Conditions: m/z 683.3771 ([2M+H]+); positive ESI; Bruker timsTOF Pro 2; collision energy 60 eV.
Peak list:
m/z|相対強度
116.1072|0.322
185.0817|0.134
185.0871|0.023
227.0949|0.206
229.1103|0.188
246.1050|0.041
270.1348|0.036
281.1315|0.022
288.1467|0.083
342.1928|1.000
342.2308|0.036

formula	C18H23N5O2
groups	amide; nitrile; morpholine; pyrazole; pyrimidine
smiles	n12ncc(C#N)c1nc(C)c(CCC(=O)N1CCOC(CC)C1)c2C
